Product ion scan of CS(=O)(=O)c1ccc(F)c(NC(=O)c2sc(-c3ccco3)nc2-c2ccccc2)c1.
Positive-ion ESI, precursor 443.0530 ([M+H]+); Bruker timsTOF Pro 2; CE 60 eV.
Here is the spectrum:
89.039:146 91.054:140 133.011:999 135.018:131 154.066:47 161.006:66 167.074:85 182.061:77 188.018:79 198.038:90 199.045:80 200.052:137 226.033:136 228.046:114 254.028:396 256.025:42
CCS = 191.0
